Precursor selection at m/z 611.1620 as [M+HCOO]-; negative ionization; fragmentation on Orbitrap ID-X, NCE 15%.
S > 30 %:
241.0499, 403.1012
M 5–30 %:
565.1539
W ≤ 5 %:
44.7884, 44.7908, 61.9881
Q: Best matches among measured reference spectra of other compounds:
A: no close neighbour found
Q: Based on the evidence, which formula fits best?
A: C26H30O14
Q: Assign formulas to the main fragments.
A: 565.1539 C26H29O14-, 241.0499 C14H9O4-
Q: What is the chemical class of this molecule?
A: 2-arylbenzofuran flavonoids
Q: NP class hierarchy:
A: Shikimates and Phenylpropanoids / Isoflavonoids
Q: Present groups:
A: phenol; alcohol; glycoside; benzene ring; furan
Q: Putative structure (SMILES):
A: OCC1OC(Oc2cc(O)cc(-c3cc4ccc(OC5OC(CO)C(O)C(O)C5O)cc4o3)c2)C(O)C(O)C1O
Q: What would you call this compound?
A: Mulberroside F
Q: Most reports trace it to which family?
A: Moraceae
